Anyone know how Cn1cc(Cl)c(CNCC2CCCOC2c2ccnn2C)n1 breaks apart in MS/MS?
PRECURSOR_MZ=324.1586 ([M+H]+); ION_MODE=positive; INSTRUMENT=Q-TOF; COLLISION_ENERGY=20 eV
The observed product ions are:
M/Z = 129.0218, 158.0484, 167.1184, 295.1317, 324.1589
Intensity = 24, 48, 100, 3, 19
ann = C5H6ClN2+, C6H9ClN3+, C9H15N2O+, C14H20ClN4O+, C15H23ClN5O+
